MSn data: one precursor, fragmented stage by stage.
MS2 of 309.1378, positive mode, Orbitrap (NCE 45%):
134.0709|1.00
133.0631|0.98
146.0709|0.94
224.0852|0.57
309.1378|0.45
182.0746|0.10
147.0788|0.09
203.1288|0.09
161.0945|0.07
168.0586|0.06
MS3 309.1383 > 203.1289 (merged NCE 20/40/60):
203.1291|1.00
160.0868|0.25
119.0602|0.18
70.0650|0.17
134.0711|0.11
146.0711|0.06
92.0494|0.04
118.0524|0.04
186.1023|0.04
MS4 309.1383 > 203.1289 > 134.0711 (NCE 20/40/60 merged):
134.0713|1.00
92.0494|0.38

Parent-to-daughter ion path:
C14H21N4O2S+ -(C3H6O2S)-> C11H15N4+ -(C4H7N)-> C7H8N3+
Q: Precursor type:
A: [M+H]+
Q: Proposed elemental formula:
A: C14H20N4O2S
Q: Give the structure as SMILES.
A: CCCS(=O)(=O)N1CCN(c2nc3ccccc3[nH]2)CC1
